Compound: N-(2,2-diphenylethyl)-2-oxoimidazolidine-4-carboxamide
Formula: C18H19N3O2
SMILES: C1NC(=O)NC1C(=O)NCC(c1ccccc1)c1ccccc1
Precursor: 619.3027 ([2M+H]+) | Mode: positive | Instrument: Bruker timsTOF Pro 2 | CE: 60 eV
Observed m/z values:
Big peaks: m/z 181.1018 [C14H13+]
Mid-size peaks: m/z 281.1283 [C17H17N2O2+], 203.0826 [C11H11N2O2+], 166.0784 [C13H10+], 120.0801 [C8H10N+], 101.0350 [C3H5N2O2+], 85.0399 [C3H5N2O+]
Small peaks: m/z 237.1382 [C16H17N2+], 220.1127 [C16H14N+], 179.0870 [C14H11+], 103.0544 [C8H7+]
CCS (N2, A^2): 249.5
